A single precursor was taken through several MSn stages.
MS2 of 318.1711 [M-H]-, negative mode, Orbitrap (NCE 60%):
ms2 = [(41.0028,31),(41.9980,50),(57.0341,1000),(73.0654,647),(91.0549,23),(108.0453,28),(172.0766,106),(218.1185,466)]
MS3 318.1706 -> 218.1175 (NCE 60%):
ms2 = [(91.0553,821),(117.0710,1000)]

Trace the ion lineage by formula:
C18H24NO4- -(C5H8O2)-> C13H16NO2-
{"formula": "C18H25NO4", "name": "4-Benzyl-1-(tert-butoxycarbonyl)piperidine-4-carboxylic acid", "smiles": "CC(C)(C)OC(=O)N1CCC(Cc2ccccc2)(C(=O)O)CC1"}
